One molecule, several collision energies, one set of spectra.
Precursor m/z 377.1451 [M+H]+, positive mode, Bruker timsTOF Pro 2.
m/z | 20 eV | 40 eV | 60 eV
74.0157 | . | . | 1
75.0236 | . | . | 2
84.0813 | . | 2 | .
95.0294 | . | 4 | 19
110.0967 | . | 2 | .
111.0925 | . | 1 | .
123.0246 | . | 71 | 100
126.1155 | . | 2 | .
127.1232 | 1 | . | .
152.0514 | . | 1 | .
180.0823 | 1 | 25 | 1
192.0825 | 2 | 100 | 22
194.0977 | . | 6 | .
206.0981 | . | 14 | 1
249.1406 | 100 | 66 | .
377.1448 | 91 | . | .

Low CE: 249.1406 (C14H18FN2O+) most intense. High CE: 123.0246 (C7H4FO+) most intense.
Peak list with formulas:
249.1406 C14H18FN2O+; 206.0981 C12H13FNO+; 192.0825 C11H11FNO+; 180.0823 C10H11FNO+; 123.0246 C7H4FO+; 95.0294 C6H4F+
Suggest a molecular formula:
C18H21FN4O2S
SMILES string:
CC(C(=O)Nc1nccs1)N1CCCN(C(=O)c2ccc(F)cc2)CC1
Compound:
2-[4-(4-fluorobenzoyl)-1,4-diazepan-1-yl]-N-(1,3-thiazol-2-yl)propanamide
